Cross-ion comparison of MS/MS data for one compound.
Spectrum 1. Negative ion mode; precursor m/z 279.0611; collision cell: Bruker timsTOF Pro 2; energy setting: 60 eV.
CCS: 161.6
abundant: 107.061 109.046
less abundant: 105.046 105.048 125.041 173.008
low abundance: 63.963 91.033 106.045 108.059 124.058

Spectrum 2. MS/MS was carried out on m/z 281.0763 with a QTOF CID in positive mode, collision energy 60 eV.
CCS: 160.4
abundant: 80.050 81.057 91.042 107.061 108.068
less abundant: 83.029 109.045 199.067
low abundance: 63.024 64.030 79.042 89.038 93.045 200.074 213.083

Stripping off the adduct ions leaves 280.0684 from 279.0611 as [M-H]-; 280.0690 from 281.0763 as [M+H]+.
Write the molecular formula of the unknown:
C13H13FN2O2S
Major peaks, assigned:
from the [M+H]+ precursor, 109.045 C7H6F+, 108.068 C6H8N2+, 107.061 C6H7N2+, 91.042 C6H5N+, 80.050 C5H6N+
2D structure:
Cc1cc(S(=O)(=O)Nc2ncccc2C)ccc1F
